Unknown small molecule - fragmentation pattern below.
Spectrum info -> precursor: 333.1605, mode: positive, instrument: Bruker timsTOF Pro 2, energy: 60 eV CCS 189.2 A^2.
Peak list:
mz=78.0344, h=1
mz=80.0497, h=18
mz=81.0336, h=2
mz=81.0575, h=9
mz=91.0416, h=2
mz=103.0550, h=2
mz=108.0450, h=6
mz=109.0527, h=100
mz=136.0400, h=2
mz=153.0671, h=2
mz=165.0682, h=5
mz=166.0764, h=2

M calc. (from [M+H]+): 333.1605 - 1.0073 = 332.1532 Da
Formula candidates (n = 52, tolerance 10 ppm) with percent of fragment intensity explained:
C14H20N8S +0.2 ppm, 100%
C18H21FN2O3 -1.2 ppm, 100%
C21H20N2O2 +2.2 ppm, 100%
Explained-intensity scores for C21H20N2O2 and C14H20N8S are indistinguishable; the molecular formula is C21H20N2O2 (+2.2 ppm, RDBE 13).
Explaining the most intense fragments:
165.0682 C13H9+, loss of C8H12N2O2
109.0527 C6H7NO+, loss of C15H14NO
108.0450 C6H6NO+, loss of C15H15NO
81.0575 C5H7N+, loss of C16H14NO2
80.0497 C5H6N+, loss of C16H15NO2
Pretty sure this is Cn1cc(C(=O)NCC(c2ccccc2)c2ccccc2)ccc1=O - formula checks out as C21H20N2O2.
